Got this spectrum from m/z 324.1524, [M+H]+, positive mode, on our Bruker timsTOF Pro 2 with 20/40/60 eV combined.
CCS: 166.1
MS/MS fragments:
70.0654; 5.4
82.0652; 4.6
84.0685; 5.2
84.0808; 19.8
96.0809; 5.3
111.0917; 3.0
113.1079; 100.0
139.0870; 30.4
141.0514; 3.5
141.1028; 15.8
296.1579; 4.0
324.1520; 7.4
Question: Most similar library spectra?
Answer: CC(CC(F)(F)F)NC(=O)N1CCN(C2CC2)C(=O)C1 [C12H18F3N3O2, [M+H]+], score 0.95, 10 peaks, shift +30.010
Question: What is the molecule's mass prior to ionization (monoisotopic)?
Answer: 323.1445
Question: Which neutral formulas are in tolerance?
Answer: C17H23FNO2P (+0.2 ppm), C16H19F2N3O2 (+1.8 ppm), C19H18FN3O (+5.4 ppm), C9H16F3N9O (+6.6 ppm), C11H22FN5O3S (+7.4 ppm); 33 CHNOPSFCl formulas within 10 ppm
Question: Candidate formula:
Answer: C16H19F2N3O2
Question: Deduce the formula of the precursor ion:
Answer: C16H20F2N3O2+
Question: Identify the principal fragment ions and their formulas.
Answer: 139.0870 C7H11N2O+; 113.1079 C6H13N2+; 84.0808 C5H10N+
Question: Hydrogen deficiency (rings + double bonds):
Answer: 8
Question: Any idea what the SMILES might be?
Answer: O=C(NCCc1cccc(F)c1F)N1CCN(C2CC2)C(=O)C1
